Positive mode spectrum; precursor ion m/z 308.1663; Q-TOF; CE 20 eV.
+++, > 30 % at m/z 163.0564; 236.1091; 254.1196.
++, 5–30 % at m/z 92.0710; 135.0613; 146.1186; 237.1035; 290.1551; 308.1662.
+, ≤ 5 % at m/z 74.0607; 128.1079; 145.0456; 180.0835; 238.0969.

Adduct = [M+H]+
Formula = C17H22FNO3
Smiles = O=C(NCC(O)COCC1CC1)C1CC1c1ccccc1F
